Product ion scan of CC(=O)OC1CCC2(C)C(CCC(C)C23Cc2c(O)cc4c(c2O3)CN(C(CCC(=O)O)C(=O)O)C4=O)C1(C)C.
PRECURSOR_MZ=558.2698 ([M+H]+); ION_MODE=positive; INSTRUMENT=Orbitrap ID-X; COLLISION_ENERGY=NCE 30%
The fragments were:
189.164 = 72 <C14H21+>; 191.180 = 100 <C14H23+>; 262.071 = 62 <C13H12NO5+>; 290.067 = 35 <C14H12NO6+>; 308.077 = 46 <C14H14NO7+>; 346.093 = 18 <C17H16NO7+>; 452.244 = 76 <C27H34NO5+>; 498.249 = 19 <C28H36NO7+>
